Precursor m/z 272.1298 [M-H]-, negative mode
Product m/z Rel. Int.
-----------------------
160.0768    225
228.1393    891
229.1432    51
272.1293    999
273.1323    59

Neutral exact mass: 273.1365
Formula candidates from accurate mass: C16H19NO3 (+2.1 ppm), C14H21F2NS (+2.9 ppm), C10H21F2NO5 (-6.2 ppm), C14H16FN5 (-6.9 ppm); 13 CHNOPSFCl formulas within 10 ppm
What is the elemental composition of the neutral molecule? C16H19NO3
Fragment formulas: 228.1393 C15H18NO-, 160.0768 C10H10NO-
Which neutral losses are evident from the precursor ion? CO2 (carbon dioxide) to 228.1393
Write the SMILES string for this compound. CC1(C(=O)O)CCN(C(=O)c2ccc3c(c2)CCC3)C1
Name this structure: 1-(2,3-dihydro-1H-indene-5-carbonyl)-3-methylpyrrolidine-3-carboxylic acid
Instrument: Bruker timsTOF Pro 2
Energy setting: 20/40/60 eV combined
CCS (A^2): 185.6
